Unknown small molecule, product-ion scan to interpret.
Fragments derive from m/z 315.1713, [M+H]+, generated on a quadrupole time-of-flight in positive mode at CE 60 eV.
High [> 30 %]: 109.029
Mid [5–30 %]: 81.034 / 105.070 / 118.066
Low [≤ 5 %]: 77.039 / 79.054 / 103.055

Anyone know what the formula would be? C18H22N2O3. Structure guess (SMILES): c1(CN2CCOCC2)ccccc1CNC(=O)c1occc1C. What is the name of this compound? 3-methyl-N-({2-[(morpholin-4-yl)methyl]phenyl}methyl)furan-2-carboxamide.
